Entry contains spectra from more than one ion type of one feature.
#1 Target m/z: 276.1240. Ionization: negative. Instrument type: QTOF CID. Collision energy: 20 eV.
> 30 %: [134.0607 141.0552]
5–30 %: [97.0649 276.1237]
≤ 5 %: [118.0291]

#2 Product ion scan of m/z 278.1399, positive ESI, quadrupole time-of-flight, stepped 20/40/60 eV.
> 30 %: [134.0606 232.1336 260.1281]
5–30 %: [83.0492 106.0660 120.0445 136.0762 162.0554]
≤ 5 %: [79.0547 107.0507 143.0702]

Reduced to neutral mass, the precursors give 277.1313 from 276.1240 as [M-H]-; 277.1326 from 278.1399 as [M+H]+.
{"formula": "C15H19NO4", "fragments": "from the [M-H]- precursor, 141.0552 C7H9O3-; 134.0607 C8H8NO-; 118.0291 C7H4NO-; 97.0649 C6H9O-", "smiles": "CC(C)(CC(=O)O)CC(=O)N1CCOc2ccccc21"}
